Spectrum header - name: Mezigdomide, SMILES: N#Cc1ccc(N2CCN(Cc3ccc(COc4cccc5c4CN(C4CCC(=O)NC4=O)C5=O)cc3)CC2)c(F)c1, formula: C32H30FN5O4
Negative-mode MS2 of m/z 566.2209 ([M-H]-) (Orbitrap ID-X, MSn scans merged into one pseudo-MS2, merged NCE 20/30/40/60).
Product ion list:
>30% at m/z 200.0347,213.0425,214.0502,215.0582,258.0637,259.0715.
5-30% at m/z 41.9983,91.0187,117.0218,118.0297,131.0374,146.0243,159.0321,160.0399,172.0399,186.0555,202.0378,230.0326,230.0450,242.0452.
